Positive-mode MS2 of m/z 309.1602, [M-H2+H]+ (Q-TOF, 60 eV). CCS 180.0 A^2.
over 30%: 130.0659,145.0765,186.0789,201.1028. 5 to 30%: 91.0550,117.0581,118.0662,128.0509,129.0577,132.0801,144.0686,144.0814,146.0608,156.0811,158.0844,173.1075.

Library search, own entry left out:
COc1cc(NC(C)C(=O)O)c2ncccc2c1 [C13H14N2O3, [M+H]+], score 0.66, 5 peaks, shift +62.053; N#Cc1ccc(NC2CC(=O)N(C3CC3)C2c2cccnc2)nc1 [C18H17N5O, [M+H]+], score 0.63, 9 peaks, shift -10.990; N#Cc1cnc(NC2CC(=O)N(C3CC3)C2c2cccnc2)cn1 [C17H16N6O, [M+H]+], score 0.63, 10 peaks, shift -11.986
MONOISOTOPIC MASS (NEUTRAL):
310.1681
Which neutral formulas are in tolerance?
C19H22N2O2 (+1.4 ppm), C16H23FN2O3 (-2.2 ppm), C18H27ClO2 (-4.5 ppm), C15H28ClFO3 (-8.1 ppm); 25 CHNOPSFCl formulas within 10 ppm
Formula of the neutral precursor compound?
C19H22N2O2
Precursor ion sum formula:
C19H21N2O2+
What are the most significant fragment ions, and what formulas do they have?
201.1028 C12H13N2O+, 145.0765 C9H9N2+, 130.0659 C9H8N+
Proper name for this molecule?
2-(3-methylphenoxy)-N-(1,2,3,4-tetrahydroisoquinolin-5-yl)propanamide
In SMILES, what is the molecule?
Cc1cccc(OC(C)C(=O)Nc2cccc3c2CCNC3)c1
